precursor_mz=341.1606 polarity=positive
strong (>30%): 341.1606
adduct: [M+H]+
formula: C18H20N4O3
rdbe: 11
instrument: Orbitrap ID-X
collision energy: NCE 20
